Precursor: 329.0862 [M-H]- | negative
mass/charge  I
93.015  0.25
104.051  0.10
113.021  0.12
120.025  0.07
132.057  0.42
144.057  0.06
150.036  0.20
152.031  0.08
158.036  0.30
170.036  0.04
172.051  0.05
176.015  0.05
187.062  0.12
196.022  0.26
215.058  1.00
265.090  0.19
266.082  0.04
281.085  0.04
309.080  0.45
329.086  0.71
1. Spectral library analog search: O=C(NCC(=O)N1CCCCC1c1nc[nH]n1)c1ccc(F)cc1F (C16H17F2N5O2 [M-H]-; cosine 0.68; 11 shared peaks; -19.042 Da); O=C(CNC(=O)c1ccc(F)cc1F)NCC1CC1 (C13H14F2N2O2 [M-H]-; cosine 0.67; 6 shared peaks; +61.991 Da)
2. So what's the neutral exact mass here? 330.0928
3. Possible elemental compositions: C11H24ClN2O3PS (+0.3 ppm), C19H14N4S (-1.3 ppm), C16H12F2N4O2 (+2.0 ppm), C17H21Cl2FO (-5.7 ppm); 78 CHNOPSFCl formulas within 10 ppm
4. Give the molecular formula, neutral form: C16H12F2N4O2
5. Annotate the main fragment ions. 309.080 C16H10FN4O2-, 215.058 C10H7N4O2-, 132.057 C7H6N3-
6. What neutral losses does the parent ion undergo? FH (hydrogen fluoride) to 309.080
7. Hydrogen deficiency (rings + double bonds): 12
8. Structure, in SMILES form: O=C(CNC(=O)c1ccc(F)cc1F)Nc1ccc2c[nH]nc2c1
9. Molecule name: 2-[(2,4-difluorophenyl)formamido]-N-(2H-indazol-6-yl)acetamide
10. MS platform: Bruker timsTOF Pro 2
11. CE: stepped 20/40/60 eV
